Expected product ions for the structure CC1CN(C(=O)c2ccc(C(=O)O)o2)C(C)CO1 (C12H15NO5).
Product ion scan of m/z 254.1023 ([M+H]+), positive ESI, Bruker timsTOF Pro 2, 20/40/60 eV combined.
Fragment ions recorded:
86.0599 24
95.0131 229
98.0965 80
139.0030 999
196.0612 275
197.0506 110
254.1026 208
